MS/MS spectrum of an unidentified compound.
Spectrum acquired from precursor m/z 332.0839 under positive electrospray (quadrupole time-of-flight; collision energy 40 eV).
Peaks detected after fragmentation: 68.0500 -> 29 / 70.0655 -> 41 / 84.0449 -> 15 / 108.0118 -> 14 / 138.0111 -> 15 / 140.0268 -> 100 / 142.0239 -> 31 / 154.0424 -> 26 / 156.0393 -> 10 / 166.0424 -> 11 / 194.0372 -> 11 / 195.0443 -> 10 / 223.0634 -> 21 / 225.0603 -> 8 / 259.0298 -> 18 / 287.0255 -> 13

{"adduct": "[M+H]+", "formula": "C13H18ClN3O3S", "groups": "lactam, sulfonamide, benzene ring, aryl chloride", "smiles": "CN(C)S(=O)(=O)N(C)C1CCN(c2ccccc2Cl)C1=O"}
